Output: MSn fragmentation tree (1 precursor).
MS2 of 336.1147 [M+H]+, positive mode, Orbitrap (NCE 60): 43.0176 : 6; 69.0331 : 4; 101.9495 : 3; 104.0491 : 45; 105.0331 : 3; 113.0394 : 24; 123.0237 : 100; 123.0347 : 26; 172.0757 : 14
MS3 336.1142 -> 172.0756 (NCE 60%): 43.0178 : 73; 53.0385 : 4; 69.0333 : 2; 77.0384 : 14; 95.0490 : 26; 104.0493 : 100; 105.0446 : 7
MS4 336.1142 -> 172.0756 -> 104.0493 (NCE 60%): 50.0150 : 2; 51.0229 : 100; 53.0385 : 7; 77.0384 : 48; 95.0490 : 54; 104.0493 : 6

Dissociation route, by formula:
C19H15FN3O2+ -(C8H5FN2O)-> C11H10NO+
Formula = C19H14FN3O2
Smiles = Cc1oc(-c2ccccc2)nc1Cc1noc(-c2cccc(F)c2)n1
